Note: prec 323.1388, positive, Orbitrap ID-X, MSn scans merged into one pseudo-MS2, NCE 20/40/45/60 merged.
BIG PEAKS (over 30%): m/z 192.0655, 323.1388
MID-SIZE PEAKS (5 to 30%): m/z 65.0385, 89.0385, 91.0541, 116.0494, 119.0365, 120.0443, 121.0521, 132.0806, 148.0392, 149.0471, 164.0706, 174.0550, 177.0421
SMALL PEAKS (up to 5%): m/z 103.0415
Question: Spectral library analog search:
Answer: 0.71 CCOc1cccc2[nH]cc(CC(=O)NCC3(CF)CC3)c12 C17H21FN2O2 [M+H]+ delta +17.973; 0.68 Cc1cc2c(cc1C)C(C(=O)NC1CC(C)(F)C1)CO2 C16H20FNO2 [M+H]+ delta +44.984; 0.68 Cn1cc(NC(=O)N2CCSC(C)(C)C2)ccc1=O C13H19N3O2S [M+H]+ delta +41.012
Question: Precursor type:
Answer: [M+H]+
Question: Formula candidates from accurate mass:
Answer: C19H18N2O3 (-0.7 ppm), C14H19ClN6O (+2.0 ppm), C13H19N6O2P (+2.5 ppm), C16H19FN2O4 (-4.2 ppm); 24 CHNOPSFCl formulas within 5 ppm
Question: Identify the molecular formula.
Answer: C19H18N2O3
Question: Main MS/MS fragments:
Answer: 192.0655 C10H10NO3+, 174.0550 C10H8NO2+, 148.0392 C8H6NO2+
Question: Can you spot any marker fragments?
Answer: 91.0541 = benzyl/tropylium
Question: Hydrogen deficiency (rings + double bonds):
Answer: 12
Question: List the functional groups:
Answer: lactam; methoxy; benzene ring
Question: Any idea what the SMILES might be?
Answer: COc1ccc2c(c1OC)C(=O)N1N=C(c3ccc(C)cc3)CC21
Question: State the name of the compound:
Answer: 6,7-dimethoxy-2-(4-methylphenyl)-3,3a-dihydro-8H-pyrazolo[5,1-a]isoindol-8-one
